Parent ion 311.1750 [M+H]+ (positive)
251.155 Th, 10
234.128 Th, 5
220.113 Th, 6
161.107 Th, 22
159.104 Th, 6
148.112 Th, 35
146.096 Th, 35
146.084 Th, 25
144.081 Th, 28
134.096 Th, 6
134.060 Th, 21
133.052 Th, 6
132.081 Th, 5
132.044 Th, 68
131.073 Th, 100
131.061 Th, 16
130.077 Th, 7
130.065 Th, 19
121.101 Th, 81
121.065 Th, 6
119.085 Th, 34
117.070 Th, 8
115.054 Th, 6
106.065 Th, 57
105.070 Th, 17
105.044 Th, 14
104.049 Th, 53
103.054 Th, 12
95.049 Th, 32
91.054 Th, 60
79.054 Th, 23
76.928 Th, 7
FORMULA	C19H22N2O2
FRAGMENTS	132.044 C8H6NO+; 131.073 C9H9N+; 121.101 C9H13+
RDBE	10
GROUPS	amide; methoxy; benzene ring
SMILES	COC(C(=O)NN=Cc1ccc(C)c(C)c1C)c1ccccc1
INSTRUMENT	Orbitrap ID-X
COLLISION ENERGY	NCE 60%
